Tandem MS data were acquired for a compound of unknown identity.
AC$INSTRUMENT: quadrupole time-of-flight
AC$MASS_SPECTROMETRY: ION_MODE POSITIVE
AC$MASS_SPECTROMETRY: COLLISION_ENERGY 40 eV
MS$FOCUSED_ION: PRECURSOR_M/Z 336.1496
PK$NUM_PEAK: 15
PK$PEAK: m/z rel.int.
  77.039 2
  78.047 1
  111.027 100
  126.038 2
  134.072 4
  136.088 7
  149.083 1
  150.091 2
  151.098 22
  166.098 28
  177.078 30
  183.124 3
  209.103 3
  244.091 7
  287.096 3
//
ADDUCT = [M+H]+
FORMULA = C15H21N5O2S
SMILES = COCc1nc2n(n1)CCCC2NC(=O)NCc1sccc1C
NAME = 3-[2-(methoxymethyl)-5H,6H,7H,8H-[1,2,4]triazolo[1,5-a]pyridin-8-yl]-1-[(3-methylthiophen-2-yl)methyl]urea
